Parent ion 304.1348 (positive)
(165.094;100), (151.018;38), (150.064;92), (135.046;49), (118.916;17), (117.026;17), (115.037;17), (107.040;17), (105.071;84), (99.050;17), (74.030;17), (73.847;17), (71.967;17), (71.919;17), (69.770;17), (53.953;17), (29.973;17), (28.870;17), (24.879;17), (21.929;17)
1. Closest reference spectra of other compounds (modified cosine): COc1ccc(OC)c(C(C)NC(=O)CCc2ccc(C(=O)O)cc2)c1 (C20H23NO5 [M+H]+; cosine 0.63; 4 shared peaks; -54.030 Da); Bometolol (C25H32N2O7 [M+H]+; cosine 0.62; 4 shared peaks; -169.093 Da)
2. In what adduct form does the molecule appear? [M+H]+
3. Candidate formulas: C17H18FNO3 (+1.5 ppm), C11H19FN5O2P (+4.9 ppm), C20H17NO2 (+5.3 ppm), C8H23FN5O2PS (-6.2 ppm), C9H23ClFN5OS (-6.8 ppm); 35 CHNOPSFCl formulas within 10 ppm
4. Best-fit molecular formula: C17H18FNO3
5. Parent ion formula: C17H19FNO3+
6. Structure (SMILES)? COc1ccc(OC)c(C(C)NC(=O)c2ccccc2F)c1
7. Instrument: Bruker timsTOF Pro 2
8. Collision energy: 40 eV
9. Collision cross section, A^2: 245.3
